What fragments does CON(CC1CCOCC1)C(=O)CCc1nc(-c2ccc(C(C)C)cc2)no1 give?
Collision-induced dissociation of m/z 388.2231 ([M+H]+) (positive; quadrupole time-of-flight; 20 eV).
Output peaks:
abundant, >30%: [99.0808 [C6H11O+] 228.1235]
less abundant, 5-30%: [201.0665 [C11H9N2O2+] 243.1133 [C14H15N2O2+] 388.2242 [C21H30N3O4+]]
low abundance, <5%: [130.0501 173.0712 [C10H9N2O+]]
Collision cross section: 202.7
